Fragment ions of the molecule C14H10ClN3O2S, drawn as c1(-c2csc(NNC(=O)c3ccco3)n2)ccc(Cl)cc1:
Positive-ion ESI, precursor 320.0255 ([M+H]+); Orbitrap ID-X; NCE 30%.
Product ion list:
95.0127   20; 112.0392   90; 165.0215   3; 167.9796   21; 174.0247   31; 181.9829   7; 208.9936   100; 302.0153   2
